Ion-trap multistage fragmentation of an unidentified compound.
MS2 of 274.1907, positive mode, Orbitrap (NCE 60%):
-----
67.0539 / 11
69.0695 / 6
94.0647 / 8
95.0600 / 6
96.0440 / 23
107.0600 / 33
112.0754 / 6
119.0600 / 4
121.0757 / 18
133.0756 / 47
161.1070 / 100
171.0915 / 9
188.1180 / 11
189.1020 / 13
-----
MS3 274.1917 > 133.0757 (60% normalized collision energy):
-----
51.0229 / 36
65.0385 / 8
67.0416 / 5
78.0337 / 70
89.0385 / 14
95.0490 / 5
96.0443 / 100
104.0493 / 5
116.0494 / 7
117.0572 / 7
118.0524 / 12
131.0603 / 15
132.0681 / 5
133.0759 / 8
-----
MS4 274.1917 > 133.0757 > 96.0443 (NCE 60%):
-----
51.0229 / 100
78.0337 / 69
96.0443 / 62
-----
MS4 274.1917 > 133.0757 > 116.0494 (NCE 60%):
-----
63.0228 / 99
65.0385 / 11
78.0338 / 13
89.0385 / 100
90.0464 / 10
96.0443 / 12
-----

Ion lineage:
C16H24N3O+ -(C8H15NO)-> C8H9N2+ -(H3N)-> C8H6N+
Q: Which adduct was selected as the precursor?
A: [M+H]+
Q: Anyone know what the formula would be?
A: C16H23N3O
Q: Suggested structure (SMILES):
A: O=C(NC1CCCC1)C1CCCN(c2ccccn2)C1
